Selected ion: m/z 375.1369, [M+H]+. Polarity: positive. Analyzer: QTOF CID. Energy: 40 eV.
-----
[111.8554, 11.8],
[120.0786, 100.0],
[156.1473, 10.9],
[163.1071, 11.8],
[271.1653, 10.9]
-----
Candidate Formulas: C19H22N2O4S (-1.1 ppm), C14H23ClN6O2S (+1.2 ppm), C10H21F6N4O2P (-2.7 ppm); 115 CHNOPSFCl formulas within 10 ppm
Formula: C19H22N2O4S
Groups: amide, alcohol, sulfonamide, benzene ring
Smiles: O=S(N)(=O)c1ccc(CNC(=O)C2(O)CCc3ccccc3C2)cc1C
